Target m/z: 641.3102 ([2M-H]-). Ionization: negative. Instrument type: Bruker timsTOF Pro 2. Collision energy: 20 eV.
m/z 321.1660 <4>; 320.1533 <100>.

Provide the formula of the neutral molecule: C18H19N5O. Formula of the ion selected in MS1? C36H37N10O2-. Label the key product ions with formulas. 320.1533 C18H18N5O-.
